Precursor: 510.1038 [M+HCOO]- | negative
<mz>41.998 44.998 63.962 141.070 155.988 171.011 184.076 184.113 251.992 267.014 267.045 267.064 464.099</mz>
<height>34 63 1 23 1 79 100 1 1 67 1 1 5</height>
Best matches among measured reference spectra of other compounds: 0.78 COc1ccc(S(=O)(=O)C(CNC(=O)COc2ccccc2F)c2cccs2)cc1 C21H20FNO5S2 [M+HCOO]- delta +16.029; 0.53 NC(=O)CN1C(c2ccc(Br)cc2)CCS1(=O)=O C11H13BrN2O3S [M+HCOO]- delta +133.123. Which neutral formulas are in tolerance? C17H20Cl2F3N7O (-0.5 ppm), C25H23NO4S2 (-2.7 ppm), C19H22F3NO7S (-2.8 ppm), C15H28ClNO11S (-3.4 ppm); 170 CHNOPSFCl formulas within 5 ppm. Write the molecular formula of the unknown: C25H23NO4S2. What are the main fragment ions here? 267.014 C12H11O3S2-; 184.076 C12H10NO-; 171.011 C7H7O3S-; 141.070 C11H9-; 41.998 CNO-. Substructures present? amide, sulfone, methoxy, benzene ring, thiophene. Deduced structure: COc1ccc(S(=O)(=O)C(CNC(=O)Cc2cccc3ccccc23)c2cccs2)cc1. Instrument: Orbitrap ID-X. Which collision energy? NCE 15/20/60 merged.
